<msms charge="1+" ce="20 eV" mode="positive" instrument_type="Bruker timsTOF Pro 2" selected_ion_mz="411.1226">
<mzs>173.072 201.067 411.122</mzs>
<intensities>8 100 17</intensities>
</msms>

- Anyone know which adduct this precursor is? [M+H]+
- Monoisotopic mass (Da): 410.1146
- What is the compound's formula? C21H19ClN4O3
- Top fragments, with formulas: 201.067 C11H9N2O2+, 173.072 C10H9N2O+
- rdbe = 14
- What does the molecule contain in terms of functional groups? amide; lactam; benzene ring; pyrimidine; aryl chloride
- Give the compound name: N-[1-(4-chlorophenyl)-2-oxopyrrolidin-3-yl]-2-(2-methyl-4-oxo-3,4-dihydroquinazolin-3-yl)acetamide
- In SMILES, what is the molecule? Cc1nc2ccccc2c(=O)n1CC(=O)NC1CCN(c2ccc(Cl)cc2)C1=O
